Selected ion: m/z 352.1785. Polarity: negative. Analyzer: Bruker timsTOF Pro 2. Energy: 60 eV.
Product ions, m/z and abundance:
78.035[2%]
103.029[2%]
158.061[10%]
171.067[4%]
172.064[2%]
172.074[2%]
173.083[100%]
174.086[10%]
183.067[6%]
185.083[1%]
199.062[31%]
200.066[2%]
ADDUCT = [M-H]-
NEUTRAL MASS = 353.1852
FORMULA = C19H23N5O2
NAME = 1-cyclopentyl-N-[4-methyl-3-(pyridin-4-yl)-1H-pyrazol-5-yl]-5-oxopyrrolidine-3-carboxamide
SMILES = Cc1c(-c2ccncc2)n[nH]c1NC(=O)C1CC(=O)N(C2CCCC2)C1
